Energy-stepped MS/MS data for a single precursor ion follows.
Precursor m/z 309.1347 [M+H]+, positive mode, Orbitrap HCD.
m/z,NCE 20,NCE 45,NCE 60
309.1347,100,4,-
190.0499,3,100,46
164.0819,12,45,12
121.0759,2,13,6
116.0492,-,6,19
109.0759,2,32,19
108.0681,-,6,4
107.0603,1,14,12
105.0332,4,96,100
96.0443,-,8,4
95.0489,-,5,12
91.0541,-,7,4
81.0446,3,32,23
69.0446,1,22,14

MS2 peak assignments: 164.0819 C8H10N3O+; 121.0759 C7H9N2+; 116.0492 C8H6N+; 109.0759 C6H9N2+; 107.0603 C6H7N2+; 81.0446 C4H5N2+; 69.0446 C3H5N2+
Composition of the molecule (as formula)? C17H16N4O2
Annotation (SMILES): n1oc(-c2ccccc2)cc1C(=O)N1CC(Cn2ccnc2)C1
